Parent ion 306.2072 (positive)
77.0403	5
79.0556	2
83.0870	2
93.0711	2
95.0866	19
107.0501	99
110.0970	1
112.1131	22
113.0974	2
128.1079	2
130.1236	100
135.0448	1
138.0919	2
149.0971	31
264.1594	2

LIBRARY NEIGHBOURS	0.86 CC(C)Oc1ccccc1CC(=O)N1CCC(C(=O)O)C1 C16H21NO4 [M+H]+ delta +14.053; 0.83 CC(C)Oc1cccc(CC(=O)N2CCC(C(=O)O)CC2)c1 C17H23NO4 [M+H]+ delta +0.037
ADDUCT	[M+H]+
NEUTRAL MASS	305.1991
FORMULA	C18H27NO3
SMILES	CC(C)Oc1cccc(CC(=O)N2CCC(CO)CC2C)c1
INSTRUMENT	Bruker timsTOF Pro 2
COLLISION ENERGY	40 eV
CCS	181.8
